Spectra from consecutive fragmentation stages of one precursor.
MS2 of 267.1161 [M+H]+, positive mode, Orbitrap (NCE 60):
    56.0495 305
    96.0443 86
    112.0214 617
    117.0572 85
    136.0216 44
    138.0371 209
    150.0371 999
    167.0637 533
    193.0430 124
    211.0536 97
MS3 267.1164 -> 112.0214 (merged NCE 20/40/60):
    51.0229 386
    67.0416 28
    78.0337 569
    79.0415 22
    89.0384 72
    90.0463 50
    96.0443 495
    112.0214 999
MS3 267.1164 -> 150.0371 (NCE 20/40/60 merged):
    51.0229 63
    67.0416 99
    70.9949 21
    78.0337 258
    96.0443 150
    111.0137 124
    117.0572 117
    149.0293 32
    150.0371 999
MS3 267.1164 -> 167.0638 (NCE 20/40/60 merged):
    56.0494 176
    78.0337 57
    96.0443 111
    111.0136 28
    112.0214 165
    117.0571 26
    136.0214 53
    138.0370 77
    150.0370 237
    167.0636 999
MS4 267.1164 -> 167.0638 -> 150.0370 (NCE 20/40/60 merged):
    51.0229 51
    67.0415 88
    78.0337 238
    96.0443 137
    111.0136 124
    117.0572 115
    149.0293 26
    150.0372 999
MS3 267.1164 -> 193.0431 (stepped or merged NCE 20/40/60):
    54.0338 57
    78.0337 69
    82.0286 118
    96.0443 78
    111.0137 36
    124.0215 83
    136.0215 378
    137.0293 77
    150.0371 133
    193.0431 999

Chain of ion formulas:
C13H19N2O2S+ -(C8H13NO2)-> C5H6NS+
C13H19N2O2S+ -(C5H11NO2)-> C8H8NS+
C13H19N2O2S+ -(C5H8O2)-> C8H11N2S+ -(H3N)-> C8H8NS+
C13H19N2O2S+ -(C4H10O)-> C9H9N2OS+
1. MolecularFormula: C13H18N2O2S
2. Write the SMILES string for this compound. CC(C)(C)OC(=O)N1CC(Sc2ccccn2)C1
3. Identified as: TERT-BUTYL 3-(PYRIDIN-2-YLTHIO)AZETIDINE-1-CARBOXYLATE
